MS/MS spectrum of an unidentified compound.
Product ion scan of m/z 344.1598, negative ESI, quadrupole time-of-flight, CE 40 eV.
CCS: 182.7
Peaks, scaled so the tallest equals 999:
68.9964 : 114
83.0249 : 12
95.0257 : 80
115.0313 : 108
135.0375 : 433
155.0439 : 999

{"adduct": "[M-H]-", "formula": "C16H22F3N3O2", "smiles": "Cc1cccc(C(C)(C)CNC(=O)NCC(=O)NCC(F)(F)F)c1"}
